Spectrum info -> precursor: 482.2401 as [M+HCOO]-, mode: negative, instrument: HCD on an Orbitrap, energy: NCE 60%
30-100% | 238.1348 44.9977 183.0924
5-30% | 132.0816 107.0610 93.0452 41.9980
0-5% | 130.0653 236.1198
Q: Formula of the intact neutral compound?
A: C24H31N5O3
Q: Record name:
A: ETHYL 4-[2-(3-PHENYLPIPERAZIN-1-YL)PYRIDINE-4-AMIDO]PIPERIDINE-1-CARBOXYLATE
Q: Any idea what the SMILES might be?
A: CCOC(=O)N1CCC(NC(=O)c2ccnc(N3CCNC(c4ccccc4)C3)c2)CC1
